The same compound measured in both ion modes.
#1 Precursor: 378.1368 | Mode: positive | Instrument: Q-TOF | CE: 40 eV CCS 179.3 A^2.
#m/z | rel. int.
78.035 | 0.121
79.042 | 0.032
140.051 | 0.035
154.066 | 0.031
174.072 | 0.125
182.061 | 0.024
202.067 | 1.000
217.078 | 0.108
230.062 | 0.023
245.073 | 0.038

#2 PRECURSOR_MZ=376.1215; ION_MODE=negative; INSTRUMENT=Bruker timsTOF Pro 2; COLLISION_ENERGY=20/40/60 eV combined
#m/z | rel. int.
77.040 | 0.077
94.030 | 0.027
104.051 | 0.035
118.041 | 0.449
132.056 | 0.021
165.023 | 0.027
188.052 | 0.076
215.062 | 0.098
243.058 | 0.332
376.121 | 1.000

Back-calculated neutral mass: 377.1295 from 378.1368 as [M+H]+, 377.1288 from 376.1215 as [M-H]-.
Provide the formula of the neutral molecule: C20H16FN5O2. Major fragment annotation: from the [M+H]+ precursor, 245.073 C13H10FN2O2+, 217.078 C12H10FN2O+, 202.067 C12H9FNO+, 174.072 C11H9FN+, 140.051 C7H7FNO+. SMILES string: O=C(Cn1nnc2ccccc21)NCc1ccc(Oc2cccnc2)c(F)c1.
